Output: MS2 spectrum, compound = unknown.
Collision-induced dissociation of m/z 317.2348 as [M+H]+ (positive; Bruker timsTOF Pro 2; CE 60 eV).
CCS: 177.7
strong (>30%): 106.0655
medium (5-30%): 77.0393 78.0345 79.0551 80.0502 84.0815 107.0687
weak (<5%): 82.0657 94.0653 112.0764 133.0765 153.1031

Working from [M+H]+: M = 317.2348 - 1.0073 = 316.2275 Da.
Elemental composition C18H28N4O (+3.8 ppm, RDBE 7), picked from 10 formulas within 10 ppm.
Main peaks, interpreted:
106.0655 C7H8N+, loss of C11H21N3O
84.0815 C5H10N+, loss of C13H19N3O; tetrahydropyridinium (piperidine type)
80.0502 C5H6N+, loss of C13H23N3O
78.0345 C5H4N+, loss of C13H25N3O
77.0393 C6H5+, loss of C12H24N4O
The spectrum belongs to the C18H28N4O compound CN(CC(=C)C)C(=O)NC1CCN(C(C)c2ccncc2)CC1.
